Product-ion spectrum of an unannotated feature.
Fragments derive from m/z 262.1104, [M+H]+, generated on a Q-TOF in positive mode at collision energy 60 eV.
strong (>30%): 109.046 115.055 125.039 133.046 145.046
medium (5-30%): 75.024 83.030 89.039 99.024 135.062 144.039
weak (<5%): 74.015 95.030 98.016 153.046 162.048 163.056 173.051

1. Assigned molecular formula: C12H12FN5O
2. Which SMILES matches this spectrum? O=C(NCc1nnn[nH]1)C1CC1c1ccc(F)cc1
3. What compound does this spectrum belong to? (1R,2R)-2-(4-fluorophenyl)-N-[(1H-1,2,3,4-tetrazol-5-yl)methyl]cyclopropane-1-carboxamide
